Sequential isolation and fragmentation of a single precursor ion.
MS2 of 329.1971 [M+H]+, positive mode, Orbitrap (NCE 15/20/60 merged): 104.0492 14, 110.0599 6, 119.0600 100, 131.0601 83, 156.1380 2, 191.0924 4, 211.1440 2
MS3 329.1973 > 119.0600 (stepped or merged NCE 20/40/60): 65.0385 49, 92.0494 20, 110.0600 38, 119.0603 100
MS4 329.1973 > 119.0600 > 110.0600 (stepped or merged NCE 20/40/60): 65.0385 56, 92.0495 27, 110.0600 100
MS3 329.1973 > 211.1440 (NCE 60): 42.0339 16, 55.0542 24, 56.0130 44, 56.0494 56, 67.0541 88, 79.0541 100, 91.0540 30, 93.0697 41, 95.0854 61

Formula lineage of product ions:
C18H25N4O2+ -(C11H18N2O2)-> C7H7N2+
C18H25N4O2+ -(C7H6N2)-> C11H19N2O2+
Formula: C18H24N4O2. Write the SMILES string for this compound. O=C(NCc1cnn2ccccc12)NC1CCOC2(CCCC2)C1.
